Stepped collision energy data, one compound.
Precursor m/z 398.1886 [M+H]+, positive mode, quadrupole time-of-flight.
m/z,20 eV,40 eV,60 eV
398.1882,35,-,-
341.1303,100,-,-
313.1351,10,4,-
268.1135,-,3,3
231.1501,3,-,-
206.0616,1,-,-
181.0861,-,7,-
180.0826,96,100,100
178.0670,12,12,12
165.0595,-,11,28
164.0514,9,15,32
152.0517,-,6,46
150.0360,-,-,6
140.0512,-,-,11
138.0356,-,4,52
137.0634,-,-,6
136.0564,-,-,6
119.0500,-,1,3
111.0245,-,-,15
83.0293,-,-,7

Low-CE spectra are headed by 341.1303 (C19H18FN2O3+); high-CE spectra are headed by 180.0826 (C10H11FNO+).
Question: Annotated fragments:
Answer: 341.1303 C19H18FN2O3+, 313.1351 C18H18FN2O2+, 180.0826 C10H11FNO+, 178.0670 C10H9FNO+, 165.0595 C9H8FNO+, 164.0514 C9H7FNO+, 152.0517 C8H7FNO+, 140.0512 C7H7FNO+
Question: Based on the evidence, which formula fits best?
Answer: C22H24FN3O3
Question: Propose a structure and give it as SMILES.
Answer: CC1CN(CC(=O)NCc2cccc(C(=O)NC3CC3)c2)c2cccc(F)c2O1
